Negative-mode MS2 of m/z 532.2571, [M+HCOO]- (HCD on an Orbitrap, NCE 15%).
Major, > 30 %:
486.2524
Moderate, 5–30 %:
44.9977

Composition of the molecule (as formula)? C28H33N5O3
Total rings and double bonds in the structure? 15
Which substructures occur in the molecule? amide, methoxy, benzene ring, pyrimidine
Identify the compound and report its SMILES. CCN(CC)c1ncnc2c(-c3ccccc3)cn(CC(=O)NCCc3ccc(OC)c(OC)c3)c12
